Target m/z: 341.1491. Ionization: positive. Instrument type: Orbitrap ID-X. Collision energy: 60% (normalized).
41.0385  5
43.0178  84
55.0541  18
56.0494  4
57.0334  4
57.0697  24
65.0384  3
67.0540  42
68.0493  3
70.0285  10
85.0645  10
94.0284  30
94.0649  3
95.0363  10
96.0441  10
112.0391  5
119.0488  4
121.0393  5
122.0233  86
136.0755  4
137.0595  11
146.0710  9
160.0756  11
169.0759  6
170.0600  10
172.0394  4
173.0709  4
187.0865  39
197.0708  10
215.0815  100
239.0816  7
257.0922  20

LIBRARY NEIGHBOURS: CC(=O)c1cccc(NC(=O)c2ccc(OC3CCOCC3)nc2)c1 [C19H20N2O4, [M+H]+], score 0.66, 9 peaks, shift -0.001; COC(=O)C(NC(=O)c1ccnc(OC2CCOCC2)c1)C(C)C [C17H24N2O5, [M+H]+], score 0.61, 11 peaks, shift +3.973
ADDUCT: [M+H]+
CANDIDATE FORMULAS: C17H22F2N2OS (-0.8 ppm), C19H20N2O4 (-1.4 ppm), C12H17F5N6 (-4.9 ppm); 31 CHNOPSFCl formulas within 5 ppm
FORMULA: C19H20N2O4
FRAGMENTS: 215.0815 C12H11N2O2+, 187.0865 C11H11N2O+, 122.0233 C6H4NO2+, 67.0540 C5H7+, 43.0178 C2H3O+
SMILES: c1cnc(OC2CCOCC2)cc1C(=O)Nc1ccc(C(C)=O)cc1
